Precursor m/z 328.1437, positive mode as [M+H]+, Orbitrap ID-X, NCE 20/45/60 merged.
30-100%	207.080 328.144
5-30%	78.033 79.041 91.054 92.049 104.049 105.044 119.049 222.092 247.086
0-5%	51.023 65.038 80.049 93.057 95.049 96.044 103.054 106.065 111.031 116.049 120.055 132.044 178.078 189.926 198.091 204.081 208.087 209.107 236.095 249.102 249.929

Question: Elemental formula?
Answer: C21H17N3O
Question: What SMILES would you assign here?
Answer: c1ccc2c(c1)C1CC(c3ccccc3)=NN1C(c1cccnc1)O2
